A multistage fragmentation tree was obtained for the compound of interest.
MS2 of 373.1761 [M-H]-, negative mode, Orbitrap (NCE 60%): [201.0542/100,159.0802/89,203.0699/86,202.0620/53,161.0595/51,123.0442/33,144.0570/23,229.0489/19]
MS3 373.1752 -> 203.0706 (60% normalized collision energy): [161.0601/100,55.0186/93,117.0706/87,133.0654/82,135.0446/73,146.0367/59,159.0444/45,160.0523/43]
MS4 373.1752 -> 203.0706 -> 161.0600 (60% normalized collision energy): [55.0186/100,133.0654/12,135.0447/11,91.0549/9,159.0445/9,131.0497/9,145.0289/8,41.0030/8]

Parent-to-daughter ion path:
C20H25N2O5- -(C8H14N2O2)-> C12H11O3- -(C2H2O)-> C10H9O2-
Formula	C20H26N2O5
Smiles	Cc1c(CC(=O)NCCCN2CCOCC2)c(=O)oc2c(C)c(O)ccc12
